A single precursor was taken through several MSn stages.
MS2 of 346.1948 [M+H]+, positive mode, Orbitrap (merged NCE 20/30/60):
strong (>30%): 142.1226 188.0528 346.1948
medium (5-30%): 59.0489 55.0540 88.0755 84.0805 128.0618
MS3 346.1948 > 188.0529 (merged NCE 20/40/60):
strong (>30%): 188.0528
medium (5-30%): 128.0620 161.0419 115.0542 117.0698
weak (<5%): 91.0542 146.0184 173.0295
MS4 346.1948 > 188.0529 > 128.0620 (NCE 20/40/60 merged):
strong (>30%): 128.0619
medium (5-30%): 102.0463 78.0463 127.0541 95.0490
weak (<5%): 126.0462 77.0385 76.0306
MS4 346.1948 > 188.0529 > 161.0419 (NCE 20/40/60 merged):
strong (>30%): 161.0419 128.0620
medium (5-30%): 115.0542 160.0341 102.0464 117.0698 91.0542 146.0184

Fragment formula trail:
C19H28N3OS+ -(C8H18N2O)-> C11H10NS+ -(CH2NS)-> C10H8+
C19H28N3OS+ -(C8H18N2O)-> C11H10NS+ -(CHN)-> C10H9S+
- What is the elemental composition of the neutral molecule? C19H27N3OS
- Tentative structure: COCCN1CCC(NCc2ccc(-c3scnc3C)cc2)CC1
- Which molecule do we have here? 1-(2-methoxyethyl)-N-{[4-(4-methyl-1,3-thiazol-5-yl)phenyl]methyl}piperidin-4-amine
